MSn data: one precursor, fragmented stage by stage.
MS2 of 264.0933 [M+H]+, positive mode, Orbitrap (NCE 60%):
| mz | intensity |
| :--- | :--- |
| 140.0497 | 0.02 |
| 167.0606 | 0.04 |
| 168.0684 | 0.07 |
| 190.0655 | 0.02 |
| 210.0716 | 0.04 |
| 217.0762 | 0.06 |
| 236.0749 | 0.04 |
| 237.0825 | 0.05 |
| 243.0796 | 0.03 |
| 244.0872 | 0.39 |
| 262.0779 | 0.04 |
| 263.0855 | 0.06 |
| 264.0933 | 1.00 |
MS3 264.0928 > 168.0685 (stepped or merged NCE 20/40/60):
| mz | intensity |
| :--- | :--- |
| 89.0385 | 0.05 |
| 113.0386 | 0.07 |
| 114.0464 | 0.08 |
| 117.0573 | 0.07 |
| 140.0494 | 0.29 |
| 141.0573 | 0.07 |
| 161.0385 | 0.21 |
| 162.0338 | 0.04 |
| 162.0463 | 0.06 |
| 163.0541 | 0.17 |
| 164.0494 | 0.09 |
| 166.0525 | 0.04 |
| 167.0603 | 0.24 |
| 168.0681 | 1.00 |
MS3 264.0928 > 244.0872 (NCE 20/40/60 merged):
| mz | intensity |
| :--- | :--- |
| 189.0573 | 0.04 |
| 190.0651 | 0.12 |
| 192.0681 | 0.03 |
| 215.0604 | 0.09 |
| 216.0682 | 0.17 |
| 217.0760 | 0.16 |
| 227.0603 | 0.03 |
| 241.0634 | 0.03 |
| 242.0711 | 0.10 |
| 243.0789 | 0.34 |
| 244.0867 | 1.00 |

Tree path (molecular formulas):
C16H11FN3+ -(C5H3FN)-> C11H8N2+
C16H11FN3+ -(FH)-> C16H10N3+
1. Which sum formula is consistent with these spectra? C16H10FN3
2. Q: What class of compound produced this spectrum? Organoheterocyclic compounds > Indoles and derivatives > Pyridoindoles
3. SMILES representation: Fc1ccc(-c2ccc3c(c2)[nH]c2ccncc23)cn1
